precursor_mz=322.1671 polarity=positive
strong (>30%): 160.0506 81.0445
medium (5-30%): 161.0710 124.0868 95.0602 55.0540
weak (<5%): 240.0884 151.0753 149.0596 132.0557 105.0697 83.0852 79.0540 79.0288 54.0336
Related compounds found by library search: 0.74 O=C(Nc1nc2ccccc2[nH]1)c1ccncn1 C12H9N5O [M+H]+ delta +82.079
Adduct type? [M+H]+
Formula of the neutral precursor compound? C18H19N5O
Determine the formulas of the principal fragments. 160.0506 C8H6N3O+, 132.0557 C7H6N3+, 83.0852 C6H11+, 81.0445 C4H5N2+, 79.0288 C4H3N2+, 55.0540 C4H7+
2D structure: O=C(Nc1nc2ccccc2n1C1CCCCC1)c1ccncn1
Compound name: N-(1-cyclohexyl-1H-1,3-benzodiazol-2-yl)pyrimidine-4-carboxamide
Instrument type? Orbitrap ID-X
CE: NCE 60
